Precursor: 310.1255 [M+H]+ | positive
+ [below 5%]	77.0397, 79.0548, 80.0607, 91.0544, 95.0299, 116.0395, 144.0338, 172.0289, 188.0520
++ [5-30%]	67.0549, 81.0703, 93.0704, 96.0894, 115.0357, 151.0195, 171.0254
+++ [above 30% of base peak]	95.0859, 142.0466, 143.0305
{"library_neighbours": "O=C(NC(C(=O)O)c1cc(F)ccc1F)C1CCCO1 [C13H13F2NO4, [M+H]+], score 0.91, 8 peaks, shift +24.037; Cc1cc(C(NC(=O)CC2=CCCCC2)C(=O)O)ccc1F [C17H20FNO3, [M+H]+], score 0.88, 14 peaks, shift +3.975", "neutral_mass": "309.1176", "formula": "C16H17F2NO3", "precursor_ion": "C16H18F2NO3+", "groups": "carboxylic acid, amide, benzene ring, aryl fluoride", "smiles": "O=C(CC1=CCCCC1)NC(C(=O)O)c1cc(F)ccc1F", "instrument": "Bruker timsTOF Pro 2", "collision_energy": "40 eV", "ccs": "171.3"}
